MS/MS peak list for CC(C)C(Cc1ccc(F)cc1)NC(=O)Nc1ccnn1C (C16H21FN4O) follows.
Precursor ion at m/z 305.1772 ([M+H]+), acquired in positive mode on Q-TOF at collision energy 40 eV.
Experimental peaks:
m/z,INTENSITY,assignment
81.0458,81,
83.0487,71,C5H7O+
98.0719,999,C4H8N3+
109.0455,40,C7H6F+
124.0513,202,C5H6N3O+
Ion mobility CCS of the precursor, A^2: 170.7
